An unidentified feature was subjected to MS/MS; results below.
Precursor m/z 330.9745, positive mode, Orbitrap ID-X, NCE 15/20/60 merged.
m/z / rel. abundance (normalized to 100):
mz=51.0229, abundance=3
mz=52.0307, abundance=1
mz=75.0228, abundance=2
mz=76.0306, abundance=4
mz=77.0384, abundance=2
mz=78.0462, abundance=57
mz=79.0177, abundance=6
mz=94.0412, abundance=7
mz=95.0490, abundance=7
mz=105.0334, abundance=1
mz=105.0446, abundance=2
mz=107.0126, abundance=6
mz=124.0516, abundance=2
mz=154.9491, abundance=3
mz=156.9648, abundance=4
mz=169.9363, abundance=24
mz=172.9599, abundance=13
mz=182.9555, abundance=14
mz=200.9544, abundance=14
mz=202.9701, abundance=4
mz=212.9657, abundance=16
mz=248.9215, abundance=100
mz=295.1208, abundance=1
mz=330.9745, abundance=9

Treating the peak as [M+H]+ leaves a neutral of 330.9745 - 1.0073 = 329.9672 Da.
Allowing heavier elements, C11H11BrN2O3S fits at -0.5 ppm (RDBE 7).
Main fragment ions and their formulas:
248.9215 C7H6BrO3S+, loss of C4H6N2
172.9599 C6H6BrO+, loss of C5H6N2O2S
169.9363 C6H3BrO+, loss of C5H9N2O2S
78.0462 C6H6+, loss of C5H6BrN2O3S
76.0306 C6H4+, loss of C5H8BrN2O3S
Matched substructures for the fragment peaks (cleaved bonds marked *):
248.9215 *S(=O)(=O)c1ccc(Br)c(OC)c1
172.9599 *Oc1cc(*)ccc1Br
169.9363 *Oc1cc(*)ccc1Br
With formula C11H11BrN2O3S, the structure that explains the spectrum is COc1cc(S(=O)(=O)n2ccc(C)n2)ccc1Br.
